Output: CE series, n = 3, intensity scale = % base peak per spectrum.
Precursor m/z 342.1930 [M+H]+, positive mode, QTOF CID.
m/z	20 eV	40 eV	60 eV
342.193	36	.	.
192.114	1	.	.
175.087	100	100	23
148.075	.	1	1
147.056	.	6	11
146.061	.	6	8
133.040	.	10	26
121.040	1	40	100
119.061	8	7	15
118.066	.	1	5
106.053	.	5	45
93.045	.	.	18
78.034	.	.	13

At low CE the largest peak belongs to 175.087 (C10H11N2O+); by high CE, 121.040 (C6H5N2O+) is largest.
Exercise: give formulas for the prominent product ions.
175.087 C10H11N2O+, 147.056 C8H7N2O+, 133.040 C7H5N2O+, 121.040 C6H5N2O+, 119.061 C7H7N2+, 106.053 C6H6N2+, 93.045 C5H5N2+, 78.034 C5H4N+
Neutral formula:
C18H23N5O2
Proposed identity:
N-(cyclopropylmethyl)-5-[(4R)-2-(1H-imidazol-2-yl)-4-methoxypyrrolidine-1-carbonyl]pyridin-2-amine
Predicted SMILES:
COC1CC(c2ncc[nH]2)N(C(=O)c2ccc(NCC3CC3)nc2)C1
